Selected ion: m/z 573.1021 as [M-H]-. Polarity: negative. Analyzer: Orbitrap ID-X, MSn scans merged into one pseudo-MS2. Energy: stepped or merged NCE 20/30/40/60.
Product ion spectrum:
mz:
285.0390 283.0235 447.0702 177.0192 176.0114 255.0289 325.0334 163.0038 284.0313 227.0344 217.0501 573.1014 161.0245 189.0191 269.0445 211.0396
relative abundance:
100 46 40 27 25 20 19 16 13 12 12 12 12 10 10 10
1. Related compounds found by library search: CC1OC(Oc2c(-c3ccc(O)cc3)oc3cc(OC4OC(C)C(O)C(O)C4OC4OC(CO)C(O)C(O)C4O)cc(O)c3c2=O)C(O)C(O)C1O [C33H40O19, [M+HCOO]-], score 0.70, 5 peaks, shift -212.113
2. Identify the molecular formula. C30H22O12
3. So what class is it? Phenylpropanoids and polyketides / 2-arylbenzofuran flavonoids
4. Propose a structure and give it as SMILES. C1c2c(O)cc3c(c2OC(c2ccc(O)c(O)c2)C1O)C1(C(=O)O3)c2c(O)cc(O)cc2OC1c1ccc(O)c(O)c1
5. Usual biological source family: Pinaceae
